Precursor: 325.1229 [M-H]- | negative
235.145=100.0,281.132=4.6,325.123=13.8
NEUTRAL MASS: 326.1300
FORMULA: C15H22N2O4S
FRAGMENTS: 281.132 C14H21N2O2S-; 235.145 C13H19N2O2-
SMILES: O=C(NC1(C(=O)O)CCSC1)C1CC(=O)N(C2CCCC2)C1
INSTRUMENT: Bruker timsTOF Pro 2
COLLISION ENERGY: 20 eV
CCS: 197.0
